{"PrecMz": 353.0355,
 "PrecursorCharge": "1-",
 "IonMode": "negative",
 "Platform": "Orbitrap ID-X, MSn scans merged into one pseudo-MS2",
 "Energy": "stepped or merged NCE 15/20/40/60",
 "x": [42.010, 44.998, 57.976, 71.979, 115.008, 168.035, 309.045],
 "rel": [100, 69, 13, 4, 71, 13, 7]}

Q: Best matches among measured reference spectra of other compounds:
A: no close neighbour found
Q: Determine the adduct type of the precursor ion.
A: [M+HCOO]-
Q: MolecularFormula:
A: C8H8N10S2
Q: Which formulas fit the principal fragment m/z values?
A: 309.045 C8H9N10S2-, 115.008 C2H3N4S-
Q: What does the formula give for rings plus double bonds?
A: 10
Q: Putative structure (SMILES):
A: Cn1nnnc1Sc1ccc(Sc2nnnn2C)nn1
Q: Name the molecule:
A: 3,6-bis[(1-methyl-1H-tetraazol-5-yl)sulfanyl]pyridazine
